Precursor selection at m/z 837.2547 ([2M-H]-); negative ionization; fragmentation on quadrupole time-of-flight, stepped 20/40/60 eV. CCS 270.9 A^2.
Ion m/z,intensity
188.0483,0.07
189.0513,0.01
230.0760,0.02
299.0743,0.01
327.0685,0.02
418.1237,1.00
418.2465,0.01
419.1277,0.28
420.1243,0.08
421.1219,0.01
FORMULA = C23H21N3O3S
GROUPS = phenol; thioether; benzene ring
NAME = 4-{[(4-benzyl-5-cyclopropyl-4H-1,2,4-triazol-3-yl)sulfanyl]methyl}-7-hydroxy-8-methyl-2H-chromen-2-one
SMILES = c1(O)ccc2c(CSc3nnc(C4CC4)n3Cc3ccccc3)cc(=O)oc2c1C
